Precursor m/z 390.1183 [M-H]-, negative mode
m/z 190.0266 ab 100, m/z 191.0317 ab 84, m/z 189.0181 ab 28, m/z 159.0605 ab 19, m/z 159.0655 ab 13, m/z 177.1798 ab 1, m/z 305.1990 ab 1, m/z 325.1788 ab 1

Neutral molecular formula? C20H22FNO4S
Ion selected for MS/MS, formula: C20H21FNO4S-
Major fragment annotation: 189.0181 C11H6FS-
Functional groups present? carboxylic acid; amide; benzene ring; thiophene; aryl fluoride
What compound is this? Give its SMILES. Cc1sc(C(=O)N(CCC(=O)O)C2CCOCC2)cc1-c1ccc(F)cc1
Instrument: Bruker timsTOF Pro 2
Collision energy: 60 eV
CCS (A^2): 205.4
